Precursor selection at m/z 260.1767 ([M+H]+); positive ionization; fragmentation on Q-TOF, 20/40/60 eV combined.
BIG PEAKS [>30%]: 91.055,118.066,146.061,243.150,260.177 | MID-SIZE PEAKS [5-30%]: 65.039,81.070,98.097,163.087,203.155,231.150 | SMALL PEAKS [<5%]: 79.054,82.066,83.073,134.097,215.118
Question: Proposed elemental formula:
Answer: C15H21N3O
Question: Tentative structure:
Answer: CC1(C)NCCC1NC(=O)c1ccnc(C2CC2)c1
Question: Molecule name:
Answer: 2-cyclopropyl-N-(2,2-dimethylpyrrolidin-3-yl)pyridine-4-carboxamide
